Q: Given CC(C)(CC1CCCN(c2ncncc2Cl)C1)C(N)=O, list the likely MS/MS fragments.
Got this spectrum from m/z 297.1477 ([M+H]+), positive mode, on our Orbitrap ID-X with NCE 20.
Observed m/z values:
(123.117,3)
(208.064,27)
(252.126,17)
(280.121,7)
(297.148,100)
